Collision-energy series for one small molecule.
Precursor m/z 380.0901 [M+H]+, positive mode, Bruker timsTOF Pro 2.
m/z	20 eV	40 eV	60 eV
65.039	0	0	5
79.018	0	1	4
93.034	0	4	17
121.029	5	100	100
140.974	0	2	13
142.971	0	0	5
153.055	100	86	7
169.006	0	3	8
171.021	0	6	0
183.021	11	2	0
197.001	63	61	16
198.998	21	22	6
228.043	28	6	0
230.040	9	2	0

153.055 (C8H9O3+) dominates at low energy and 121.029 (C7H5O2+) at high energy.
Q: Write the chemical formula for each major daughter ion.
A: 228.043 C10H11ClNO3+, 197.001 C9H6ClO3+, 183.021 C9H8ClO2+, 153.055 C8H9O3+, 140.974 C6H2ClO2+, 121.029 C7H5O2+, 93.034 C6H5O+
Q: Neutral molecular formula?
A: C18H18ClNO6
Q: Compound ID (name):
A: methyl 5-{[1-(8-chloro-2,3-dihydro-1,4-benzodioxin-6-yl)-N-methylformamido]methyl}-2-methylfuran-3-carboxylate
Q: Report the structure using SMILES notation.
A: COC(=O)c1cc(CN(C)C(=O)c2cc(Cl)c3c(c2)OCCO3)oc1C
